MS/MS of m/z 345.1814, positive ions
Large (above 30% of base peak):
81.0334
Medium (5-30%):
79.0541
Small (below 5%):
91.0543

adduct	[M+H]+
candidate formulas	C19H24N2O4 (+1.5 ppm), C16H28ClF3O2 (+3.3 ppm), C10H23F3N8S (+6.6 ppm); 52 CHNOPSFCl formulas within 10 ppm
formula	C19H24N2O4
fragments	81.0334 C5H5O+, 79.0541 C6H7+
smiles	O=C(NC1CCCC2OCCC12)N(Cc1ccco1)Cc1ccco1
instrument	Bruker timsTOF Pro 2
collision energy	60 eV
ccs	181.3
